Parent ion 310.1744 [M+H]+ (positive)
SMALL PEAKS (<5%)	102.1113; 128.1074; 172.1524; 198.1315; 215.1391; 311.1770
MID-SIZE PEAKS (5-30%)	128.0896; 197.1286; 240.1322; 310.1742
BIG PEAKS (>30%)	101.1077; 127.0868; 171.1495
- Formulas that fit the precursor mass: C15H26ClF2NO (+0.1 ppm), C13H22F3N3O2 (+2.3 ppm), C18H25ClFN (+3.8 ppm), C15H23N3O4 (-5.6 ppm), C16H19N7 (-9.9 ppm); 19 CHNOPSFCl formulas within 10 ppm
- State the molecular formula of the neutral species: C13H22F3N3O2
- What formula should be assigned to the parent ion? C13H23F3N3O2+
- Enter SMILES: CC(C)C(=O)N1CCCN(C(=O)NC(C)C(F)(F)F)CC1
- Which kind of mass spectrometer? Bruker timsTOF Pro 2
- Collision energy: 20 eV
- Collision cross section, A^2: 162.3
